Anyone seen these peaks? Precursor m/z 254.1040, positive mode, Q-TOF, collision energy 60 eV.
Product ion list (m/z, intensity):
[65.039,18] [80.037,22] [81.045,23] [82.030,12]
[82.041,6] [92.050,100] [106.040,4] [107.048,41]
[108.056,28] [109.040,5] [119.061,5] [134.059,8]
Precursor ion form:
[M+H]+
Deduce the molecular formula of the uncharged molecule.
C13H11N5O
Groups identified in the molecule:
amide, pyridine
Resolved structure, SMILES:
Cc1cncc(C(=O)Nc2ccc3nncn3c2)c1
